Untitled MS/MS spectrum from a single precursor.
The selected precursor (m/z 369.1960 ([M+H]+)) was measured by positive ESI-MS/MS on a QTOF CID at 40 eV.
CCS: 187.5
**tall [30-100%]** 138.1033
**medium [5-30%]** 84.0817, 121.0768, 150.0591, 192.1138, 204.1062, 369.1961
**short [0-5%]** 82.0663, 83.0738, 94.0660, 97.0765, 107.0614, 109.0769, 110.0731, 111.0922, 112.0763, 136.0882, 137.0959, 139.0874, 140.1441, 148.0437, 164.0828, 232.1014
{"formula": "C17H28N4O3S", "smiles": "CCCCS(=O)(=O)N1CCC(C(=O)Nc2c3c(nn2C)CCC3)CC1"}
